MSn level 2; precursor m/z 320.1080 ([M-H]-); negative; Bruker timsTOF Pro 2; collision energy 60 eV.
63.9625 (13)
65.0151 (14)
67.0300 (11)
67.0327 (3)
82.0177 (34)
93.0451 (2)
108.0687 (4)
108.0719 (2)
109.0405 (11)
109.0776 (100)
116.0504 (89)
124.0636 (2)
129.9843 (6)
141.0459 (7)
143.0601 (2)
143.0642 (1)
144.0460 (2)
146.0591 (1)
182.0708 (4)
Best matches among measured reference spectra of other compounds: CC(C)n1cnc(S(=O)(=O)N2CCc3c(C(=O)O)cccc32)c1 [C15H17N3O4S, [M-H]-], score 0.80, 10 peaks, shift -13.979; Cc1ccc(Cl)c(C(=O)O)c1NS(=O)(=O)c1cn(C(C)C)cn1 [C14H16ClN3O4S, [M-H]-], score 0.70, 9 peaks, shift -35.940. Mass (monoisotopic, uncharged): 321.1147. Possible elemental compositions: C15H19N3O3S (+1.8 ppm), C13H21F2N3S2 (+2.4 ppm), C18H15F4N (+3.8 ppm), C20H16FNO2 (-3.8 ppm), C16H20NO4P (+7.1 ppm); 51 CHNOPSFCl formulas within 10 ppm. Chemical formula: C15H19N3O3S. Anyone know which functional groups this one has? alcohol, aniline nitrogen, sulfonamide, benzene ring, imidazole. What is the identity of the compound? N-[2-(3-hydroxyprop-1-en-1-yl)phenyl]-1-(propan-2-yl)-1H-imidazole-4-sulfonamide. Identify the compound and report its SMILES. CC(C)n1cnc(S(=O)(=O)Nc2ccccc2C=CCO)c1.
